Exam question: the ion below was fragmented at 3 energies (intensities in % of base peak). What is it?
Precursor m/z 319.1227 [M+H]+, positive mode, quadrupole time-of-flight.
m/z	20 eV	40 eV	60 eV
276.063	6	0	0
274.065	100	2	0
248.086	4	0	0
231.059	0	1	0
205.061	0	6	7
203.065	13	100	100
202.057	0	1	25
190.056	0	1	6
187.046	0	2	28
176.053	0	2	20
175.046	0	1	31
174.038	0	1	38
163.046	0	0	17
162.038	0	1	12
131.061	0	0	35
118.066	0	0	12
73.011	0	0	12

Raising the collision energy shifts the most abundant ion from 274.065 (C13H12N3O2S+) to 203.065 (C11H11N2S+).
1. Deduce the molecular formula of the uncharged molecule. C15H18N4O2S
2. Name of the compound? 3-ethyl-1-(2-{[3-(4-methyl-1,3-thiazol-2-yl)phenyl]amino}acetyl)urea
3. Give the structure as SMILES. CCNC(=O)NC(=O)CNc1cccc(-c2nc(C)cs2)c1
